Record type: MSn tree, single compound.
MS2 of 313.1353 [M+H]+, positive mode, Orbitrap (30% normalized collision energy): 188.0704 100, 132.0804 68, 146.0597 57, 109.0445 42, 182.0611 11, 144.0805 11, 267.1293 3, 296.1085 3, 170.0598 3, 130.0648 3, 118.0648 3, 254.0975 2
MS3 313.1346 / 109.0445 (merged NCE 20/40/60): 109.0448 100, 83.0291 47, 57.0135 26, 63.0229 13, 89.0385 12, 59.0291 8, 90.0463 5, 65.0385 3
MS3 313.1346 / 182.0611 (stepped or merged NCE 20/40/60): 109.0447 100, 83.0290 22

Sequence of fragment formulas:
C18H18FN2O2+, minus C11H12N2O2 gives C7H6F+
C18H18FN2O2+, minus C9H9N gives C9H9FNO2+
Question: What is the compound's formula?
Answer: C18H17FN2O2
Question: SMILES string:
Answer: OC(=O)C(Cc1c[nH]c2ccccc12)NCc1ccccc1F
Question: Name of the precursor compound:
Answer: N-(2-fluorobenzyl)tryptophan
